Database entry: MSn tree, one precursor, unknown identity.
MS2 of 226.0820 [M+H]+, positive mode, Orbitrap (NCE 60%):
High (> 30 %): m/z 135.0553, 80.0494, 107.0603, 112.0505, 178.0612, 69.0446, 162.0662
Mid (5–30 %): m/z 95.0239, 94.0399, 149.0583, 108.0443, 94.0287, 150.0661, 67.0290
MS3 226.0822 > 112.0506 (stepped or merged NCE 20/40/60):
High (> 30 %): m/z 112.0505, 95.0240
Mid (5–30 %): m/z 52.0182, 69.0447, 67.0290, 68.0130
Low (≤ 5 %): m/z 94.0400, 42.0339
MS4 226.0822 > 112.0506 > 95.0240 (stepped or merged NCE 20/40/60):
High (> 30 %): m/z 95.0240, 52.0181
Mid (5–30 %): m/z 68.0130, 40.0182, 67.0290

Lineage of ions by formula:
C9H12N3O4+ -(C5H6O3)-> C4H6N3O+ -(H3N)-> C4H3N2O+
Question: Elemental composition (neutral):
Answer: C9H11N3O4
Question: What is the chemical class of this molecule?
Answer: Organic oxygen compounds > Organooxygen compounds > Ethers
Question: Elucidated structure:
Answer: N=c1ccn2c(n1)OC1C(O)C(CO)OC12
